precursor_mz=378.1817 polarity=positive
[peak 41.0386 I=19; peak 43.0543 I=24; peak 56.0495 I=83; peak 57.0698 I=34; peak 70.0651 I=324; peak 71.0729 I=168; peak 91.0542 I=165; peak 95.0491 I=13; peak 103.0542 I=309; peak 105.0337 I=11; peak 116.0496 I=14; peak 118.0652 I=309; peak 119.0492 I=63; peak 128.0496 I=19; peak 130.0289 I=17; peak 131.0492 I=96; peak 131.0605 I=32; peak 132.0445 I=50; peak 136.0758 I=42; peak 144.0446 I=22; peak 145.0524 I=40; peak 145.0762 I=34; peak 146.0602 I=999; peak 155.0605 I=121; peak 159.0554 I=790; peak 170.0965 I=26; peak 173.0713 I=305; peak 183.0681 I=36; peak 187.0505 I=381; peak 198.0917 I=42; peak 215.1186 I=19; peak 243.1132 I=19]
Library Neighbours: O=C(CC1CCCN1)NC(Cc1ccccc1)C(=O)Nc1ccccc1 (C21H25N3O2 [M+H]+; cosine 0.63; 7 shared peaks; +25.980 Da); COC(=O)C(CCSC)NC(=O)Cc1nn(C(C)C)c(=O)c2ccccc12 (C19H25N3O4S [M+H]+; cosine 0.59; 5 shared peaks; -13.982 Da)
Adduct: [M+H]+
Formula: C22H23N3O3
Fragments: 187.0505 C10H7N2O2+, 159.0554 C9H7N2O+, 146.0602 C9H8NO+, 118.0652 C8H8N+, 103.0542 C8H7+
Name: EiM08-38448
Smiles: c1ccccc1C(=O)CNC(=O)Cc1nn(CC(C)C)c(=O)c2ccccc12
Instrument: Orbitrap ID-X
Collision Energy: NCE 60%
